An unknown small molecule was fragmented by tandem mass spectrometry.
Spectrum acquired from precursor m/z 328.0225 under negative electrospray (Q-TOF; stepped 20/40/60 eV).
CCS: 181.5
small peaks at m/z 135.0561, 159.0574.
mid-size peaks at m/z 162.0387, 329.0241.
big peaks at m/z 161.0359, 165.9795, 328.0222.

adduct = [M-H]-
formula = C15H11N3O2S2
smiles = s1cccc1-c1nc(C(=O)Nc2cccc(C(N)=O)c2)cs1
